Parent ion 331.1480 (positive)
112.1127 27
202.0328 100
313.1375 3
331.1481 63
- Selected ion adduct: [M+H]+
- What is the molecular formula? C18H22N2O2S
- Annotated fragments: 202.0328 C11H8NOS+; 112.1127 C7H14N+
- Rings/DBs: 9
- SMILES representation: Cc1nc(-c2ccc(C(=O)N3CCCCCC3CO)cc2)cs1
- Instrument: Bruker timsTOF Pro 2
- Collision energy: 20 eV
- Collision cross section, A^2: 183.3
